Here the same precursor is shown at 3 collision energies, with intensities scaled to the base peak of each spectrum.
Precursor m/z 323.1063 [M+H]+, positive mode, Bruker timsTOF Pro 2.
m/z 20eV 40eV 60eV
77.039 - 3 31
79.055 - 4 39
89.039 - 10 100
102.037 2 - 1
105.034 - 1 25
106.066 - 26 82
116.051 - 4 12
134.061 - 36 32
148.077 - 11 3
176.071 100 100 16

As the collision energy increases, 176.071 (C10H10NO2+) gives way to 89.039 (C7H5+) as the dominant ion.
Annotated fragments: 176.071 C10H10NO2+, 148.077 C9H10NO+, 134.061 C8H8NO+, 116.051 C8H6N+, 106.066 C7H8N+, 105.034 C7H5O+, 89.039 C7H5+, 79.055 C6H7+
Molecular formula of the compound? C15H18N2O4S
Which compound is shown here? 3-[4-(acetamidomethyl)benzamido]thiolane-3-carboxylic acid
Write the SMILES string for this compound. CC(=O)NCc1ccc(C(=O)NC2(C(=O)O)CCSC2)cc1
